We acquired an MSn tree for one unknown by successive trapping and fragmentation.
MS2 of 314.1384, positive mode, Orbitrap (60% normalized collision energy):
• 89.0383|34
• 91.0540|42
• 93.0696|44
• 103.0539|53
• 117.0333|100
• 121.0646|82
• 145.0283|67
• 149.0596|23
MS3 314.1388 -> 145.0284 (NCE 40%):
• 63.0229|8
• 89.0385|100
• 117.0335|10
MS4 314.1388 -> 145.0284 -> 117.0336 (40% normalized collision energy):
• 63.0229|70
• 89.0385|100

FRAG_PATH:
C18H20NO4+ -(C9H15NO2)-> C9H5O2+ -(CO)-> C8H5O+
1. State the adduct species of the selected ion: [M+H]+
2. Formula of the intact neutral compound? C18H19NO4
3. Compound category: Benzenoids > Phenols > Methoxyphenols
4. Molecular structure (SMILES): COc1cc(C=CC(=O)NCCc2ccc(O)cc2)ccc1O
5. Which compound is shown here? N-trans-Feruloyltyramine
